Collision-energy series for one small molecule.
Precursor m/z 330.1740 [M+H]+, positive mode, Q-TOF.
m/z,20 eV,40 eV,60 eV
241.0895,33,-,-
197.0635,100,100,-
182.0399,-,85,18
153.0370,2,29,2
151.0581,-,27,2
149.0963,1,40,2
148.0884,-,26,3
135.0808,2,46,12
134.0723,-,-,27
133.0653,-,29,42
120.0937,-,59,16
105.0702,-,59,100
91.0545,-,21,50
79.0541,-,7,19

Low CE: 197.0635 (C10H13O2S+) most intense. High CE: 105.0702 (C8H9+) most intense.
fragments	241.0895 C12H17O3S+; 197.0635 C10H13O2S+; 182.0399 C9H10O2S+; 153.0370 C8H9OS+; 151.0581 C9H11S+; 149.0963 C10H13O+; 148.0884 C10H12O+; 135.0808 C9H11O+
formula	C16H27NO4S
smiles	CCOc1cc(C)c(C(C)C)cc1S(=O)(=O)NC(CC)CO
name	2-ethoxy-N-(1-hydroxybutan-2-yl)-4-methyl-5-(propan-2-yl)benzene-1-sulfonamide
